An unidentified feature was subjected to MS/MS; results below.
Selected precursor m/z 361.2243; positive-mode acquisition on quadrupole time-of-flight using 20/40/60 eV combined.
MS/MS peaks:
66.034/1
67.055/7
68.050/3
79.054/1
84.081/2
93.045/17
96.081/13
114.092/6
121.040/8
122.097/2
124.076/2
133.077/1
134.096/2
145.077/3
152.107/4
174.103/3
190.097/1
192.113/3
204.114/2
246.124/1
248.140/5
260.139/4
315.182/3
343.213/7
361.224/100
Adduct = [M+H]+
Formula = C19H28N4O3
Smiles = Cc1cnc(C(=O)N2CC(C)(C)OC3(CN(CC4(O)CCC4)C3)C2)cn1
